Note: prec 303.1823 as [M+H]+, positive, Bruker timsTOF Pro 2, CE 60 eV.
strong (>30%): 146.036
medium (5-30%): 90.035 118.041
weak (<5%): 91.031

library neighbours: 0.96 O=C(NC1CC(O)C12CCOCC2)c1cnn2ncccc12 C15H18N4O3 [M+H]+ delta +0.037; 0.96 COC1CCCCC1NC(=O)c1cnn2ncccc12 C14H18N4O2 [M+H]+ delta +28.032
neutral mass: 302.1743
formula: C16H22N4O2
fragments: 146.036 C7H4N3O+; 118.041 C6H4N3+
name: N-{[1-(2-methoxyethyl)cyclopentyl]methyl}pyrazolo[1,5-b]pyridazine-3-carboxamide
smiles: COCCC1(CNC(=O)c2cnn3ncccc23)CCCC1
